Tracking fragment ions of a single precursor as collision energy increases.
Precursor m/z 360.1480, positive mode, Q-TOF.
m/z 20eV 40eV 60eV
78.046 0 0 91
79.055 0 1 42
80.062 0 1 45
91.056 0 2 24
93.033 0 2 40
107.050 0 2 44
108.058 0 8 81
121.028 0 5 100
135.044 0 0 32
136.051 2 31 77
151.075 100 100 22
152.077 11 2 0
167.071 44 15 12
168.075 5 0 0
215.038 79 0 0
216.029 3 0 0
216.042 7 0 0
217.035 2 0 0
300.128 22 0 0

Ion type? [M+H]+. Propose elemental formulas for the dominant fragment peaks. 300.128 C14H22NO4S+, 215.038 C9H11O4S+, 151.075 C9H11O2+, 136.051 C8H8O2+, 135.044 C8H7O2+, 108.058 C7H8O+, 107.050 C7H7O+, 93.033 C6H5O+. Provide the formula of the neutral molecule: C16H25NO6S. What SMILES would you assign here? CCCC(C)(NS(=O)(=O)c1cc(OC)c(OC)cc1C)C(=O)OC.
